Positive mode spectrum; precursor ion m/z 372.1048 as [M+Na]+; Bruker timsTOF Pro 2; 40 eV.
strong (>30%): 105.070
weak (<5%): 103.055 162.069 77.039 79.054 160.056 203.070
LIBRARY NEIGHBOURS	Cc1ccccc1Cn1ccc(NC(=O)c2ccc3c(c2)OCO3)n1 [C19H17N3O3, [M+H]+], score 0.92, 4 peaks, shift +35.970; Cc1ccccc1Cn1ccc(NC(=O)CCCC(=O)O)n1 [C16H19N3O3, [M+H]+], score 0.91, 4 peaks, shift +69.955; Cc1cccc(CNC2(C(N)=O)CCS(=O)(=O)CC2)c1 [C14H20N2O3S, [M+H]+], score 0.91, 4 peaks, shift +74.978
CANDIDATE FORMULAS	C18H20FNO3S (+2.3 ppm), C10H24FN3O5S2 (+4.1 ppm), C11H21ClN7O2P (-7.8 ppm), C11H21F2NO9 (-8.2 ppm), C12H21Cl2N7O (-8.3 ppm); 80 CHNOPSFCl formulas within 10 ppm
FORMULA	C18H20FNO3S
FRAGMENTS	162.069 C8H10FNNa+; 105.070 C8H9+; 79.054 C6H7+; 77.039 C6H5+
DIAGNOSTIC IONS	77.039 = phenyl
SMILES	Cc1ccccc1CS(=O)(=O)CC(=O)N(C)Cc1ccccc1F
